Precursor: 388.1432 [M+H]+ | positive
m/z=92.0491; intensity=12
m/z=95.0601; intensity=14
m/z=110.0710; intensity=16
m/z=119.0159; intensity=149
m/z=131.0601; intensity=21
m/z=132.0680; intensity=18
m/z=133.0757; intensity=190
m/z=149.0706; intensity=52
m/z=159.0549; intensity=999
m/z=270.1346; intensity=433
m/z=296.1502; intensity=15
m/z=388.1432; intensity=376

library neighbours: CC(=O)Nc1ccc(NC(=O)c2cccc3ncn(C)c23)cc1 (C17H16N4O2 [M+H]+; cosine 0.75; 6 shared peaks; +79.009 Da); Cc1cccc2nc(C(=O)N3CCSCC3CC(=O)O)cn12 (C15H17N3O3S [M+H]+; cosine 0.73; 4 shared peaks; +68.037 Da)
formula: C18H21N5O3S
smiles: C1CS(=O)(=O)CC1n1nc(C)c(NC(=O)c2ccc3c(c2)ncn3C)c1C
instrument: Orbitrap ID-X
collision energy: merged NCE 20/45/60
